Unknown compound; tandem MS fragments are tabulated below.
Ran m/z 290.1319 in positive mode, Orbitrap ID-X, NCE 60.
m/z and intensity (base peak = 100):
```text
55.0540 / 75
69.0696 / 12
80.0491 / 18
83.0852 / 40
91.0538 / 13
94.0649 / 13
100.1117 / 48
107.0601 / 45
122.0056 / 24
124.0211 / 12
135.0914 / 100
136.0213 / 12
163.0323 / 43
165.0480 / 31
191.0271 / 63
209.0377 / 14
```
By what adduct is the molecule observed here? [M+H-H2O]+. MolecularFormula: C15H21N3O2S. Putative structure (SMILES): Cc1nc(-c2c[nH]c(C(=O)NC(C)(C)C(C)(C)O)c2)cs1.
